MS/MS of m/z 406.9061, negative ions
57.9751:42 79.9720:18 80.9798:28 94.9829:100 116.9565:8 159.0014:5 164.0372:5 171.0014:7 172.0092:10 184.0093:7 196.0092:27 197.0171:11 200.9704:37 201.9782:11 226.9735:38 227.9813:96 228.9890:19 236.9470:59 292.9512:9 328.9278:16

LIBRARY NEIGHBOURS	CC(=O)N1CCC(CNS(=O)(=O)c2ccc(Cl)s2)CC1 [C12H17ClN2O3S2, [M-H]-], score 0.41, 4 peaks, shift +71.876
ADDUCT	[M-H]-
FORMULA	C12H9ClN2O4S4
FRAGMENTS	328.9278 C11H6ClN2O2S3-; 292.9512 C11H5N2O2S3-; 116.9565 C4H2ClS-; 80.9798 C4HS-; 79.9720 C4S-
NAME	5-CHLORO-N-(2-METHANESULFONYL-1,3-BENZOTHIAZOL-6-YL)THIOPHENE-2-SULFONAMIDE
SMILES	CS(=O)(=O)c1nc2ccc(NS(=O)(=O)c3ccc(Cl)s3)cc2s1
INSTRUMENT	Orbitrap ID-X
COLLISION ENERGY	NCE 60%
